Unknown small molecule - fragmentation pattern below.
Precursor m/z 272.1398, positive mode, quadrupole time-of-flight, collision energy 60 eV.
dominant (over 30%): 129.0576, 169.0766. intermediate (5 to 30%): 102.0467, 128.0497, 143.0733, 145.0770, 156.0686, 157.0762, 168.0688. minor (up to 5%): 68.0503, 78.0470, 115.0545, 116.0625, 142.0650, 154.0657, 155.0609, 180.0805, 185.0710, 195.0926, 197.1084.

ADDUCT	[M+H]+
FORMULA	C15H17N3O2
SMILES	COC1CC(C(N)=O)N(c2ccnc3ccccc23)C1
